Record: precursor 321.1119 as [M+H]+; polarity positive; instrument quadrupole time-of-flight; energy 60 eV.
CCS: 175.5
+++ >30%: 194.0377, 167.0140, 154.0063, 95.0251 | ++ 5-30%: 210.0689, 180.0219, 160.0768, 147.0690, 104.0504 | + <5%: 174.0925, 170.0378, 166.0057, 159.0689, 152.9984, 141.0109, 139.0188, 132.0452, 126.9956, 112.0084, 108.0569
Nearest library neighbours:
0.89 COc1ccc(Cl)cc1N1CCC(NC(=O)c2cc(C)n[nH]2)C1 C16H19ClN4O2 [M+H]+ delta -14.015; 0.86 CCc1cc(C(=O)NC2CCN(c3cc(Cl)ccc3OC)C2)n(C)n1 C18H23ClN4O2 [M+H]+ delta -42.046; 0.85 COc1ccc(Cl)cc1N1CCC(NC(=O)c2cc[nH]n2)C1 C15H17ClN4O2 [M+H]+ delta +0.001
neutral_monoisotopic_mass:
320.1040
Possible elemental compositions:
C12H17F5O4 (-0.2 ppm), C15H17ClN4O2 (+1.9 ppm), C14H22Cl2N2O2 (-3.8 ppm), C18H15F3O2 (+6.9 ppm), C11H23Cl2FN2O3 (-7.3 ppm); 69 CHNOPSFCl formulas within 10 ppm
What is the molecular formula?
C15H17ClN4O2
Elemental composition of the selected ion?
C15H18ClN4O2+
Major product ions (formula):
194.0377 C10H9ClNO+; 180.0219 C9H7ClNO+; 160.0768 C10H10NO+; 154.0063 C7H5ClNO+; 104.0504 C7H6N+
Candidate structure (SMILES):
COc1ccc(Cl)cc1N1CCC(NC(=O)c2cn[nH]c2)C1
